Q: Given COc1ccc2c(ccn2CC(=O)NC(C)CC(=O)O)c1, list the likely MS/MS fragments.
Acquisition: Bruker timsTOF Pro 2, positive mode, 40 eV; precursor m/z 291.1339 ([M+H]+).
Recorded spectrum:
m/z = 160.0763; I = 100 / m/z = 117.0578; I = 50 / m/z = 145.0526; I = 32
m/z = 132.0447; I = 3 / m/z = 174.0917; I = 3 / m/z = 147.0685; I = 2
